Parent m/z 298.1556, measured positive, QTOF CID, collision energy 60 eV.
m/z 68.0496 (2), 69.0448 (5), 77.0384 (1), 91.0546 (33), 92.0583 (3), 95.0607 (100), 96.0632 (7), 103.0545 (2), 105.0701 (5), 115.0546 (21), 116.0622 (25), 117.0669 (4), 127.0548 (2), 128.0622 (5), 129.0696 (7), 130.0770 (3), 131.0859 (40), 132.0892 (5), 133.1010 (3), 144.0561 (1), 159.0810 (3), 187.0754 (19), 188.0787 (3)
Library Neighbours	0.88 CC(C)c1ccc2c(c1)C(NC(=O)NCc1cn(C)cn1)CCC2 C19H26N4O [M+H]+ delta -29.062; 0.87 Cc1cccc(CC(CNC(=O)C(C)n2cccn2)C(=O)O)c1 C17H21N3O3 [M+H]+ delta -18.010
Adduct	[M+H]+
Neutral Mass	297.1477
Formula	C17H19N3O2
Precursor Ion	C17H20N3O2+
Fragments	187.0754 C12H11O2+, 131.0859 C10H11+, 129.0696 C10H9+, 128.0622 C10H8+, 116.0622 C9H8+, 115.0546 C9H7+, 95.0607 C5H7N2+, 69.0448 C3H5N2+
Name	N-[(1R)-1-(1H-imidazol-2-yl)ethyl]-3,4,7-trimethyl-1-benzofuran-2-carboxamide
Smiles	c1cc(C)c2c(C)c(C(=O)NC(C)c3ncc[nH]3)oc2c1C
